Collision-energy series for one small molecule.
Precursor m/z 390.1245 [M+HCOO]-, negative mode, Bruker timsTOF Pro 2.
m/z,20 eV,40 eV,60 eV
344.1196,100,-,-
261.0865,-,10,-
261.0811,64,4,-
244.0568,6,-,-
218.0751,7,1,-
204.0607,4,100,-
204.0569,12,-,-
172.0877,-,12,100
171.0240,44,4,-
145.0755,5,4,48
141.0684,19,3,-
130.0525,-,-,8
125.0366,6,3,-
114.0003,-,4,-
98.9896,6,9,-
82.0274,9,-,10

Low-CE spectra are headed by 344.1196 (C16H18N5O2S-); high-CE spectra are headed by 172.0877 (C10H10N3-).
FRAGMENTS	344.1196 C16H18N5O2S-, 261.0811 C12H13N4OS-, 204.0607 C10H10N3S-, 172.0877 C10H10N3-, 141.0684 C6H9N2O2-
FORMULA	C16H19N5O2S
NAME	2-{[4-(2-ethylphenyl)-4H-1,2,4-triazol-3-yl]sulfanyl}-N-(5-oxopyrrolidin-3-yl)acetamide
SMILES	CCc1ccccc1-n1cnnc1SCC(=O)NC1CNC(=O)C1
